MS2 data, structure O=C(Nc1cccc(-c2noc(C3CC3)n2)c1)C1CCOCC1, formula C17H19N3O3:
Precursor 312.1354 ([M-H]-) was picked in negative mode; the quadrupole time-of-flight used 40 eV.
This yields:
109.041 59
115.031 3
131.049 7
132.057 15
158.036 100
200.083 9
244.110 21
312.134 3
CCS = 185.7
